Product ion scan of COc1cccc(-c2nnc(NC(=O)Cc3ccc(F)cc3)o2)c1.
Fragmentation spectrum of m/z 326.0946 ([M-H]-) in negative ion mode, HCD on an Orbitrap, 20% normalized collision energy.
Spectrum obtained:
<peaks>
175.050   16 (C9H7N2O2-)
177.046   28
190.061   100 (C9H8N3O2-)
326.093   98 (C17H13FN3O3-)
</peaks>
